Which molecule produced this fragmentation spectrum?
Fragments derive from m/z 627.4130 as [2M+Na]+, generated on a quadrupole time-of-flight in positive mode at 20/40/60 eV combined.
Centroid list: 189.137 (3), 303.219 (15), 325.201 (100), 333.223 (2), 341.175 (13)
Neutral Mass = 302.2107
Formula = C17H26N4O
Groups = lactam; tertiary amine; pyridine; piperidine
Smiles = CN(CCC1CCN(c2ccncc2)CC1)C1CCNC1=O
